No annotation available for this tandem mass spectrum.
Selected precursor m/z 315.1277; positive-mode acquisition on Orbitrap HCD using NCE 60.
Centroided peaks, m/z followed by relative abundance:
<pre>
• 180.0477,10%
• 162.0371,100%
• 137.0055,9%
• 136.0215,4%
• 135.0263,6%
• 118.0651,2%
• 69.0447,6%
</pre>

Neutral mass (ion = [M+H]+): 315.1277 - 1.0073 = 314.1204 Da.
Mass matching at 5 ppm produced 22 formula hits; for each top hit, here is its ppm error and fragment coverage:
C16H18N4OS +0.9 ppm, 100%
C13H19FN4O2S -2.7 ppm, 100%
C14H23N2O2PS -4.3 ppm, 100%
Coverage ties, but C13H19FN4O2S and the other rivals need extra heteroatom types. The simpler C16H18N4OS is right (+0.9 ppm; RDBE 10).
Working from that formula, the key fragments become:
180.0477 C9H10NOS+, loss of C7H9N3
162.0371 C9H8NS+, loss of C7H11N3O
137.0055 C7H5OS+, loss of C9H14N4
136.0215 C7H6NS+, loss of C9H13N3O
69.0447 C3H5N2+, loss of C13H14N2OS
Substructure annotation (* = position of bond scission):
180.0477 *CCNC(=O)CC(*)c1ccsc1
162.0371 *C(c1ccsc1)n1cccc1
137.0055 *C(=O)CC(*)c1ccsc1
69.0447 *n1ccnc1
We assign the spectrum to EiM08-39310, formula C16H18N4OS, SMILES O=C(CC(c1ccsc1)n1cccc1)NCCn1ccnc1.
